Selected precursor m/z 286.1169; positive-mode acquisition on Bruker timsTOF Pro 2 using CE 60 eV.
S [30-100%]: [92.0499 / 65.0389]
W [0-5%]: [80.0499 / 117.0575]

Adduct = [M+H]+
Neutral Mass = 285.1089
Formula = C13H14F3N3O
Groups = alcohol, pyridine, pyrazole, trifluoromethyl
Smiles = OCCCc1cn(Cc2ccccn2)nc1C(F)(F)F
